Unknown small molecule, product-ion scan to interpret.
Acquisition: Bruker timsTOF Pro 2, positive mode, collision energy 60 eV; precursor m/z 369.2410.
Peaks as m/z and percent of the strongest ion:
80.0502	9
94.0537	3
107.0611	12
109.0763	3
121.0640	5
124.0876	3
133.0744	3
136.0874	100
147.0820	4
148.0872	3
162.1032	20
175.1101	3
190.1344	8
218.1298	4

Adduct [M+H]+ -> M = 369.2410 - 1.0073 = 368.2337 Da
Neutral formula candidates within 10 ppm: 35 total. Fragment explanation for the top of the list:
C17H29FN6O2 +0.3 ppm, 100%
C18H33N4O2P -1.1 ppm, 100%
C20H28N6O +3.4 ppm, 100%
C19H32N2O5 +7.1 ppm, 100%
The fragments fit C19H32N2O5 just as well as C20H28N6O, but the true formula is C20H28N6O (+3.4 ppm, RDBE 10).
Peak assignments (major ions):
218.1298 C12H16N3O+, loss of C8H13N3
190.1344 C11H16N3+, loss of C9H13N3O
162.1032 C9H12N3+, loss of C11H17N3O
148.0872 C8H10N3+, loss of C12H19N3O
136.0874 C7H10N3+, loss of C13H19N3O
107.0611 C6H7N2+, loss of C14H22N4O
80.0502 C5H6N+, loss of C15H23N5O
Everything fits 6-{[1-(6-ethylpyrimidin-4-yl)piperidin-4-yl]amino}-N-propylpyridine-3-carboxamide, C20H28N6O, SMILES C(=O)(NCCC)c1ccc(NC2CCN(c3cc(CC)ncn3)CC2)nc1.
